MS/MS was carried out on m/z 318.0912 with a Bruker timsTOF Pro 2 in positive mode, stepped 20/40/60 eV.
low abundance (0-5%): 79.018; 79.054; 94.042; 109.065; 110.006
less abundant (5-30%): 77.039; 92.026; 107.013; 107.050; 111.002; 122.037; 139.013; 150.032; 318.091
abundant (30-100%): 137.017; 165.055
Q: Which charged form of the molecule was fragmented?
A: [M+H]+
Q: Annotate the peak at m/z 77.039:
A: C6H5+
Q: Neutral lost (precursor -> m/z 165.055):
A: C6H7N3S
Q: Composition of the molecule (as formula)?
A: C15H15N3O3S
Q: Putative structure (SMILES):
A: COc1ccc(OC)c(C(=O)NCc2cn3ccsc3n2)c1
